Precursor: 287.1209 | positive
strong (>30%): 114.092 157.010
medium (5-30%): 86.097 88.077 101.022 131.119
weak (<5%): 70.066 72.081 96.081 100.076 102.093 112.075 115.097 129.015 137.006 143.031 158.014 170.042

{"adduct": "[M+H]+", "neutral_mass": "286.1129", "candidate_formulas": "C13H16F2N2O3 (+2.5 ppm), C11H21F2O4P (-3.2 ppm), C9H23N2O4PS (+7.0 ppm), C21H15F (-7.5 ppm), C13H19ClF4 (+8.7 ppm); 30 CHNOPSFCl formulas within 10 ppm", "formula": "C13H16F2N2O3", "fragments": "157.010 C7H3F2O2+; 88.077 C4H10NO+; 86.097 C5H12N+", "smiles": "COc1c(F)ccc(F)c1C(=O)NCC1CNCCO1", "instrument": "Bruker timsTOF Pro 2", "collision_energy": "40 eV"}
